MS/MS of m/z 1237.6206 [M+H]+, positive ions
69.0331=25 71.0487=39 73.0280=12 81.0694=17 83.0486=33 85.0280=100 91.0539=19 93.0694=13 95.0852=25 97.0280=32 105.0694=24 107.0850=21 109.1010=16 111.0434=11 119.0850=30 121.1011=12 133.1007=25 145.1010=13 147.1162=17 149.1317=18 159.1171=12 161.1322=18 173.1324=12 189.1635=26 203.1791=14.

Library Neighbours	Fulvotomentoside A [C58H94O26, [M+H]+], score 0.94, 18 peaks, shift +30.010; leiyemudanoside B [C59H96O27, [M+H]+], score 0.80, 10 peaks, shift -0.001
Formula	C59H96O27
Groups	ester, alcohol, glycoside
Smiles	CC1OC(OCC2OC(OCC3OC(OC(=O)C45CCC(C)(C)CC4C4=CCC6C7(C)CCC(OC8OCC(O)C(O)C8OC8OC(CO)C(O)C(O)C8O)C(C)(CO)C7CCC6(C)C4(C)CC5)C(O)C(O)C3O)C(O)C(O)C2O)C(O)C(O)C1O
Name	Cauloside F
Main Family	Ranunculaceae
Instrument	Orbitrap ID-X
Collision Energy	NCE 60%
